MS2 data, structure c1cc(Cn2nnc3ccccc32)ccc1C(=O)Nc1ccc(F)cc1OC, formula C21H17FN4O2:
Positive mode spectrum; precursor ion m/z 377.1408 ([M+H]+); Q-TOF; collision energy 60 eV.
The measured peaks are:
mz,intensity
89.0390,329
90.0467,999
92.0499,65
95.0297,50
112.0560,118
118.0417,408
214.0669,71
215.0782,111
